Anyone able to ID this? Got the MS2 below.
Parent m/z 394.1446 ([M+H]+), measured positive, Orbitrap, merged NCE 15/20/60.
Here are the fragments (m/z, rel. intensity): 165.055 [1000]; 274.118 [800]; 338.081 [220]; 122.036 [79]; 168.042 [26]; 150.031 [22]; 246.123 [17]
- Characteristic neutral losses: C4H8 (butene) to 338.081
- What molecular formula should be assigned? C18H23N3O5S
- Structure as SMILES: C(C)(C)(C)n1nc2c(c1NC(=O)c1cccc(OC)c1OC)CS(=O)(=O)C2
